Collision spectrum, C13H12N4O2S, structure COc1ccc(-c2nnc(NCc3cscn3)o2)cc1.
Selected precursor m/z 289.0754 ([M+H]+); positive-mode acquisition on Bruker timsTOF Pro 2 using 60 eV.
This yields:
{"mz_array": [133.0529, 103.0419, 90.0341, 70.9951, 98.0062, 118.0291, 77.0387, 92.0257, 76.0308, 132.0445, 78.0468, 105.0577, 102.0337, 142.0870, 99.0445], "intensity_array": [999, 837, 429, 311, 304, 163, 159, 102, 85, 57, 44, 34, 30, 26, 22], "label": ["", "", "", "", "C4H4NS+", "", "C6H5+", "", "C6H4+", "", "C6H6+", "", "", "", ""]}
Collision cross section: 164.1
